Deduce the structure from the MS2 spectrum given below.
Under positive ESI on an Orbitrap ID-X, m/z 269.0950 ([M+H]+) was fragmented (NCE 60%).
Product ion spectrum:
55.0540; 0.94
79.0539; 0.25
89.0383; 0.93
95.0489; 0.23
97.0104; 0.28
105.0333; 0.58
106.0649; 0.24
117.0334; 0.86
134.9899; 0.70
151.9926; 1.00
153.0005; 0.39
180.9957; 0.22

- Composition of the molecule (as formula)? C12H16N2O3S
- 2D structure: Cc1ccc(S(N)(=O)=O)c(C(=O)NCC2CC2)c1
